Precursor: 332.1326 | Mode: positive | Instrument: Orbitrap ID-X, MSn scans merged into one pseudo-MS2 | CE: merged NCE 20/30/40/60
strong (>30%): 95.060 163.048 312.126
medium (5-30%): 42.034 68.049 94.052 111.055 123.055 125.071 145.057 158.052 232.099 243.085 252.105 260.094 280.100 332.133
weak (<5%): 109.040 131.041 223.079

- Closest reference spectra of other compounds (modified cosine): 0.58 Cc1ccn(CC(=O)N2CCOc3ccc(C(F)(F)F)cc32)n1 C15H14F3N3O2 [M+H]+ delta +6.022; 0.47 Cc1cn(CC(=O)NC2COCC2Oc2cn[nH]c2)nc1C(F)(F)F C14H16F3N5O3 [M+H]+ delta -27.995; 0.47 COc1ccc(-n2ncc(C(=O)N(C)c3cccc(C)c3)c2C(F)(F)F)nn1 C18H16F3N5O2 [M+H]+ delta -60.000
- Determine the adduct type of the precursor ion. [M+H]+
- Neutral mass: 331.1256
- Which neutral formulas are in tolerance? C13H24F3NOS2 (+0.6 ppm), C13H16F3N5O2 (-0.9 ppm), C16H23F2NS2 (+4.0 ppm); 26 CHNOPSFCl formulas within 5 ppm
- So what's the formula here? C13H16F3N5O2
- Predicted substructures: amide, methoxy, pyrazole, trifluoromethyl
- Canonical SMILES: COC(C(=O)NCc1cc(C(F)(F)F)nn1C)c1cnn(C)c1
